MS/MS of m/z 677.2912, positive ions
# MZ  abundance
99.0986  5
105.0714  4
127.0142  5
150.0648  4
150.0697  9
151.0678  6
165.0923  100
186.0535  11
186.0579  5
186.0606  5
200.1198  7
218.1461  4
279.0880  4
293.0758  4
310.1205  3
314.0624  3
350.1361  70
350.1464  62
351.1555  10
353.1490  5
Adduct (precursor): [2M+Na]+. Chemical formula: C16H25NO4S. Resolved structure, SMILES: COc1ccc(OC)c(C(C)NS(=O)(=O)CC2CCCC2)c1. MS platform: Bruker timsTOF Pro 2. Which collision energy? 60 eV. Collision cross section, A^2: 254.0.
